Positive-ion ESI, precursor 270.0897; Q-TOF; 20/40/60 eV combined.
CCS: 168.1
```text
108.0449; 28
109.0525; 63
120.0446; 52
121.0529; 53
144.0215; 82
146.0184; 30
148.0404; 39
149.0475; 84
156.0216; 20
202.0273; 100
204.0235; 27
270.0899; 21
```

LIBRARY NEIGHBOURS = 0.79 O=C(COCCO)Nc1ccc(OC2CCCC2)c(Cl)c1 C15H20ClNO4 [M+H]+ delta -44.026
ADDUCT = [M+H]+
NEUTRAL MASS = 269.0819
FORMULA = C13H16ClNO3
PRECURSOR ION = C13H17ClNO3+
FRAGMENTS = 202.0273 C8H9ClNO3+, 149.0475 C8H7NO2+, 144.0215 C6H7ClNO+, 121.0529 C7H7NO+, 120.0446 C7H6NO+
SMILES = O=C(CO)Nc1ccc(OC2CCCC2)c(Cl)c1
